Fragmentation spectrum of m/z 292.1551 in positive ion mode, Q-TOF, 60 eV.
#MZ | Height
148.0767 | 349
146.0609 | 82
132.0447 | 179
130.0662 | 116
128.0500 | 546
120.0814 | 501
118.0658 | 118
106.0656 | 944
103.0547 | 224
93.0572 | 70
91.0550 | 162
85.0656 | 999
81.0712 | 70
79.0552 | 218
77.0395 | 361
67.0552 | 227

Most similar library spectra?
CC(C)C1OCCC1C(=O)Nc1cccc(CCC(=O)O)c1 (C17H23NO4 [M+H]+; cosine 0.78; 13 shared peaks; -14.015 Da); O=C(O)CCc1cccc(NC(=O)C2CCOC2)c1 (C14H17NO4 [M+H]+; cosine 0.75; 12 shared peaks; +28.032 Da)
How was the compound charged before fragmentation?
[M+H]+
Formulas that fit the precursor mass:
C13H22FNO5 (-1.3 ppm), C16H21NO4 (+2.6 ppm), C14H26FNS2 (-4.3 ppm); 18 CHNOPSFCl formulas within 10 ppm
What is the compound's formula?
C16H21NO4
Fragment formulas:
148.0767 C9H10NO+, 128.0500 C9H6N+, 120.0814 C8H10N+, 106.0656 C7H8N+, 103.0547 C8H7+, 85.0656 C5H9O+, 77.0395 C6H5+, 67.0552 C5H7+
Write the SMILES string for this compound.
C(Cc1cccc(NC(=O)CC2CCCCO2)c1)C(=O)O
